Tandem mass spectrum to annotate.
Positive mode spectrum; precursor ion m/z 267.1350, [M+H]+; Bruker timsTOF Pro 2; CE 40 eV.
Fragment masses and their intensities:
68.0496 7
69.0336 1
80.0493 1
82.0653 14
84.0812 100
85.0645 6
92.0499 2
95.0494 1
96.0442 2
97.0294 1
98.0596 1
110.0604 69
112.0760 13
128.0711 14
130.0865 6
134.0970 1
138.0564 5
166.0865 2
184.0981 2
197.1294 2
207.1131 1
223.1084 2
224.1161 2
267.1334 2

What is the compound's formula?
C13H18N2O4
Structure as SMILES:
Cc1noc(C)c1CC(=O)N1CCC(C)(C(=O)O)C1
